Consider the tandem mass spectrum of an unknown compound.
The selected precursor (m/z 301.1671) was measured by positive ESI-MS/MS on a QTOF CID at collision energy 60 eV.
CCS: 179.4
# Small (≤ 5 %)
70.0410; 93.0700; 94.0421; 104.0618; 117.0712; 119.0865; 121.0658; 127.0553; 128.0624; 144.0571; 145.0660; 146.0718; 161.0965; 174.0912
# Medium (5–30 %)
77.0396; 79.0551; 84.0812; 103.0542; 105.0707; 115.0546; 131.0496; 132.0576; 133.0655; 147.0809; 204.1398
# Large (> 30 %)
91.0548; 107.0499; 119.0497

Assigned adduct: [M+H]+. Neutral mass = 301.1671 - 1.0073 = 300.1598 Da.
Exam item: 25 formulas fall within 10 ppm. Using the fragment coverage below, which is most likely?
C16H20N4O2 +4.0 ppm, 100%
C11H21ClN8 +6.8 ppm, 95%
C9H17FN10O +9.1 ppm, 100%
Equal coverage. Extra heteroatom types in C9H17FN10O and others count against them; C16H20N4O2 stands (+4.0 ppm, RDBE 9).
MS2 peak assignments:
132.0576 C7H6N3+, loss of C9H15NO2
107.0499 C7H7O+, loss of C9H14N4O
84.0812 C5H10N+, loss of C11H11N3O2
79.0551 C6H7+, loss of C10H14N4O2
77.0396 C6H5+, loss of C10H16N4O2
Portions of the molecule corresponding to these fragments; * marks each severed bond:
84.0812 *NC1CCC(*)C1
79.0551 *CC1CCC(*)C1
The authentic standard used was 2-methyl-N-[(1S,3R)-3-[(5-methyl-1,3,4-oxadiazol-2-yl)methyl]cyclopentyl]pyridine-3-carboxamide, C16H20N4O2, SMILES Cc1nnc(CC2CCC(NC(=O)c3cccnc3C)C2)o1.
